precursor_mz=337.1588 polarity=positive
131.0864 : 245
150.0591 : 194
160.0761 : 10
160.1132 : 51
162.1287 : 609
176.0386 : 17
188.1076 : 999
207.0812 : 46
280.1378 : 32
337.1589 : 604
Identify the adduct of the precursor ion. [M+H]+
Candidate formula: C17H24N2O3S
Identify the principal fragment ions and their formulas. 188.1076 C12H14NO+, 162.1287 C11H16N+, 160.1132 C11H14N+, 150.0591 C5H12NO2S+, 131.0864 C10H11+
functional_groups: sulfone; urea; benzene ring
Give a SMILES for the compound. CN(CC1(c2ccccc2)CC1)C(=O)NCC1CCCS1(=O)=O
Which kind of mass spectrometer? Bruker timsTOF Pro 2
Energy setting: 20 eV
Collision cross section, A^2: 171.1
